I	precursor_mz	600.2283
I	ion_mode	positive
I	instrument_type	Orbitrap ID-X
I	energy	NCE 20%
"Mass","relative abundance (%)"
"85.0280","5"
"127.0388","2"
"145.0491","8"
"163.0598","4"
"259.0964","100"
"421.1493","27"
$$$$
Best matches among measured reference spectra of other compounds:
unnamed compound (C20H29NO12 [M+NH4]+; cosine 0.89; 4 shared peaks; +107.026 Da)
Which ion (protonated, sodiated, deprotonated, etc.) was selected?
[M+NH4]+
Candidate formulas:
C27H34O14 (-0.7 ppm), C23H32FN8O5PS (+1.2 ppm), C15H33F6N8O5PS (+1.4 ppm); 354 CHNOPSFCl formulas within 5 ppm
Based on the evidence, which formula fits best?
C27H34O14
Can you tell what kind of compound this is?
Phenylpropanoids and polyketides > Stilbenes
How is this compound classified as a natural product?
Shikimates and Phenylpropanoids > Stilbenoids
Which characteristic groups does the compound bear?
phenol, alcohol, methoxy, glycoside, benzene ring
Connectivity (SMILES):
COc1cc(C=Cc2cc(O)cc(OC3OC(CO)C(O)C(O)C3O)c2)ccc1OC1OC(CO)C(O)C(O)C1O
Putative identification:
Gnetifolin K
Which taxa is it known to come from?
Gnetum gnemon
